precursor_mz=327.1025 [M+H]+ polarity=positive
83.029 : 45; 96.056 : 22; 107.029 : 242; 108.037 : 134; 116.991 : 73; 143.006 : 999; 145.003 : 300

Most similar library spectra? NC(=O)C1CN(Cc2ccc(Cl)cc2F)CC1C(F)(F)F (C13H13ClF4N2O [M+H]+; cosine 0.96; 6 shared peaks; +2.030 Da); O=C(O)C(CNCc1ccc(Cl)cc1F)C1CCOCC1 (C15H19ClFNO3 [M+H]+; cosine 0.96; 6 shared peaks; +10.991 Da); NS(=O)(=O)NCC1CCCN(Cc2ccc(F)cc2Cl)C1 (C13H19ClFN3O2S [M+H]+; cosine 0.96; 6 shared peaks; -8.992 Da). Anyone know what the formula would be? C14H16ClFN4O2. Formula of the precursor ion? C14H17ClFN4O2+. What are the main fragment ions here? 143.006 C7H5ClF+, 108.037 C7H5F+, 107.029 C7H4F+. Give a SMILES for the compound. CC(CO)NC(=O)Nc1ccnn1Cc1ccc(Cl)c(F)c1. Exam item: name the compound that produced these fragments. 1-{1-[(4-chloro-3-fluorophenyl)methyl]-1H-pyrazol-5-yl}-3-[(2S)-1-hydroxypropan-2-yl]urea. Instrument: Bruker timsTOF Pro 2. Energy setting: 60 eV. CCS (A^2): 176.3.
